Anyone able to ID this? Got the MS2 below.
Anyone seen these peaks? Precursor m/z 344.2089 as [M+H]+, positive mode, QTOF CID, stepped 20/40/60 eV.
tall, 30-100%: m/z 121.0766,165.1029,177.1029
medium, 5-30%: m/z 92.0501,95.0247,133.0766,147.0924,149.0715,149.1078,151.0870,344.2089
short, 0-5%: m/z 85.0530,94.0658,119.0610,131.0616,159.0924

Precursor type [M+H]+; M(neutral) = 344.2089 - 1.0073 = 343.2016 Da.
The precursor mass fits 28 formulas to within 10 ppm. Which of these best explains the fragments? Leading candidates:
C15H26FN5O3 -1.0 ppm, 98%
C18H25N5O2 +2.3 ppm, 99%
C16H30N3O3P -2.5 ppm, 99%
C17H30ClN3O2 -3.0 ppm, 57%
C15H29N5O2S -7.5 ppm, 98%
Result: C18H25N5O2 (+2.3 ppm, RDBE 9). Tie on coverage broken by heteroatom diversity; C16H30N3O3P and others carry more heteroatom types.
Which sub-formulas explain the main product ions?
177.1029 C10H13N2O+, loss of C8H13N3O
165.1029 C9H13N2O+, loss of C9H13N3O
151.0870 C8H11N2O+, loss of C10H15N3O
149.1078 C9H13N2+, loss of C9H13N3O2
149.0715 C8H9N2O+, loss of C10H17N3O
133.0766 C8H9N2+, loss of C10H17N3O2
121.0766 C7H9N2+, loss of C11H17N3O2
95.0247 C4H3N2O+, loss of C14H23N3O
92.0501 C6H6N+, loss of C12H20N4O2
ID: CC(C)Cn1cc(C(=O)NCc2cccnc2N2CCOCC2)cn1  FORMULA: C18H25N5O2
